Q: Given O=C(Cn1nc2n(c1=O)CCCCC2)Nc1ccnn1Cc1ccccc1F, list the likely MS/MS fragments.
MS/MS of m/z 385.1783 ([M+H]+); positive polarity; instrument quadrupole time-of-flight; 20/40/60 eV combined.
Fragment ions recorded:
n	m/z	Relative (%)	assignment
1	83.0292	6
2	96.0811	10
3	109.0453	76	C7H6F+
4	154.0982	4
5	166.0980	81	C8H12N3O+
6	192.0941	6	C10H11FN3+
7	194.0934	5	C9H12N3O2+
8	204.0940	7	C11H11FN3+
9	385.1793	100	C19H22FN6O2+
CCS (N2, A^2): 191.3
